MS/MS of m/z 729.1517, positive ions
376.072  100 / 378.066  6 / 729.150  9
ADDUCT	[2M+Na]+
NEUTRAL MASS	353.0810
FORMULA	C15H17Cl2N5O
INSTRUMENT	Bruker timsTOF Pro 2
COLLISION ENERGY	stepped 20/40/60 eV
CCS	265.5
